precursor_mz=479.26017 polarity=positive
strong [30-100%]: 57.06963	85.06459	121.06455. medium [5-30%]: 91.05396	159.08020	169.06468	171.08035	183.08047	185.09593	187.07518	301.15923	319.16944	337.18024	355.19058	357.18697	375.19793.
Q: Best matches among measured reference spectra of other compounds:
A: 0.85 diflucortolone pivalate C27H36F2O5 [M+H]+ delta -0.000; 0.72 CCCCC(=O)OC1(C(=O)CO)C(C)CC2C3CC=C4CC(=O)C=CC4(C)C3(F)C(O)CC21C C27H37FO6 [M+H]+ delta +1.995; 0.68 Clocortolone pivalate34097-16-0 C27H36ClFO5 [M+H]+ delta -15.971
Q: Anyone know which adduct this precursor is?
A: [M+H]+
Q: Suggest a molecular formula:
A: C27H36F2O5
Q: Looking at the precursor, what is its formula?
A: C27H37F2O5+
Q: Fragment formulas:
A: 355.19058 C22H27O4+, 159.08020 C11H11O+, 121.06455 C8H9O+, 85.06459 C5H9O+, 57.06963 C4H9+
Q: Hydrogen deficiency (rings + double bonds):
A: 9
Q: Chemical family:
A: Lipids and lipid-like molecules > Steroids and steroid derivatives > Pregnane steroids
Q: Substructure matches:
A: ester, ketone, alcohol, steroid-type tetracycle
Q: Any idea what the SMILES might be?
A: CCCCC(=O)OCC(=O)C1C(C)CC2C3CC(F)C4=CC(=O)C=CC4(C)C3(F)C(O)CC21C
Q: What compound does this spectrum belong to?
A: diflucortolone valerate
Q: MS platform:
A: Orbitrap ID-X, MSn scans merged into one pseudo-MS2
Q: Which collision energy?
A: NCE 15/20/40/60 merged
